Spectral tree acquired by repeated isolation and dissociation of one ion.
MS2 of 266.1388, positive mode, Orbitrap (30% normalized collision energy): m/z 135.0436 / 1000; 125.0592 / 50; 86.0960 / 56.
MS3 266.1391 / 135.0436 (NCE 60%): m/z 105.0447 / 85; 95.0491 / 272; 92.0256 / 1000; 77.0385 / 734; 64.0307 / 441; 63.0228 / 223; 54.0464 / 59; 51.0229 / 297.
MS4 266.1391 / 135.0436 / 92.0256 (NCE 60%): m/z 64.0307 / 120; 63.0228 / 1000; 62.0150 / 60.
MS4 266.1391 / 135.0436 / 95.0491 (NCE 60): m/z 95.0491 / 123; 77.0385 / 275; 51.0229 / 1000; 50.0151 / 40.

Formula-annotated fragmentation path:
C14H20NO4+, minus C6H13NO2 gives C8H7O2+, minus C2H3O gives C6H4O+
C14H20NO4+, minus C6H13NO2 gives C8H7O2+, minus C2O gives C6H7O+
1. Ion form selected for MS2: [M+H]+
2. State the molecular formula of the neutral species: C14H19NO4
3. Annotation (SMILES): COc1cccc(C(=O)NC(CC(C)C)C(=O)O)c1
4. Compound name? N-(3-methoxybenzoyl)leucine
